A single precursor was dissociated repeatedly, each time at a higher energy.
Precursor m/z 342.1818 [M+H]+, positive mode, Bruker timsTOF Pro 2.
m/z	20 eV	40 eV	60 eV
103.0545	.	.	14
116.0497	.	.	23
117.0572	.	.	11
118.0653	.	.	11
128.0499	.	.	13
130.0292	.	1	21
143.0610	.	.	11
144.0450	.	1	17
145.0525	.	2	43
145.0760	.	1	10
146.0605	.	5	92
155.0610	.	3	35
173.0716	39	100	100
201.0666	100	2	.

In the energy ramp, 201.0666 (C11H9N2O2+) starts as the base peak and 173.0716 (C10H9N2O+) ends as it.
- Which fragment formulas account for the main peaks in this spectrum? 201.0666 C11H9N2O2+; 173.0716 C10H9N2O+; 155.0610 C10H7N2+; 144.0450 C9H6NO+; 143.0610 C9H7N2+; 130.0292 C8H4NO+; 118.0653 C8H8N+; 117.0572 C8H7N+
- Determine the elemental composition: C19H23N3O3
- In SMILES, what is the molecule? Cc1nn(CC(=O)N(CC2CCOC2)C2CC2)c(=O)c2ccccc12
- Give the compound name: N-cyclopropyl-2-(4-methyl-1-oxo-1,2-dihydrophthalazin-2-yl)-N-[(oxolan-3-yl)methyl]acetamide
